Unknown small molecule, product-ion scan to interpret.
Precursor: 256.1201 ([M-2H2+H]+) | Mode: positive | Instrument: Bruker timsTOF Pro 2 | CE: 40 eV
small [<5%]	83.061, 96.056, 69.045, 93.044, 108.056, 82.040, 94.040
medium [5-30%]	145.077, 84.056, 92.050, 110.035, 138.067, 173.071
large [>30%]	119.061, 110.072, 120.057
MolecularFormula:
C13H17N5O
Molecular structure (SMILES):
CN(C)CCn1ccc(NC(=O)c2cccnc2)n1
